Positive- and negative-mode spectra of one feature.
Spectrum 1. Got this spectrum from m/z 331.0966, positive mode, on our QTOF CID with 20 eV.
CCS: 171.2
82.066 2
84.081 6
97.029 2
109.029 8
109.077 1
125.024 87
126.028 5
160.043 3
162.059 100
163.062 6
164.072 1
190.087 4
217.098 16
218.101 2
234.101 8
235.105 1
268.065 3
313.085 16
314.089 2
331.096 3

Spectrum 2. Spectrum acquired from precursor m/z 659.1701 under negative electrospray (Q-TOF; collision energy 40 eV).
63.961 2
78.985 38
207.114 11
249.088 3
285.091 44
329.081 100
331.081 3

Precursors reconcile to 330.0893 from 331.0966 as [M+H]+; 330.0887 from 659.1701 as [2M-H]-.
Q: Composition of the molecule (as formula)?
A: C13H18N2O6S
Q: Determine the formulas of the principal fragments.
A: from the [M+H]+ precursor, 313.085 C13H17N2O5S+; 217.098 C12H13N2O2+; 162.059 C6H12NO2S+; 125.024 C6H5O3+; 109.029 C6H5O2+
Q: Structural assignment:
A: CS(=O)(=O)N1CCCCC1C(=O)NCc1ccc(C(=O)O)o1
